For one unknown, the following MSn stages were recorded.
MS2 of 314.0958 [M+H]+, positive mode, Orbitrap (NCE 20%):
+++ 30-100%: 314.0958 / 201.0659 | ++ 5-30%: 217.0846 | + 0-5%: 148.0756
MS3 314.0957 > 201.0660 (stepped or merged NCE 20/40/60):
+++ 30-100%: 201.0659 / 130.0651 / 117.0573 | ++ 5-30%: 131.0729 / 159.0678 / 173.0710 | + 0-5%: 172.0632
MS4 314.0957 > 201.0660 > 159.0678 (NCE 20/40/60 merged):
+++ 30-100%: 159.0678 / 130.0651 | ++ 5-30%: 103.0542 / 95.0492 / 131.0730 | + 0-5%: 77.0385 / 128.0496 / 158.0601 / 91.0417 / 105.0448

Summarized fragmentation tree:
C16H16N3O2S+ -(C5H7NS)-> C11H9N2O2+ -(CNO)-> C10H9NO+
{"formula": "C16H15N3O2S", "smiles": "O=C(NCc1ccnc(-c2ccco2)c1)NCc1cccs1"}
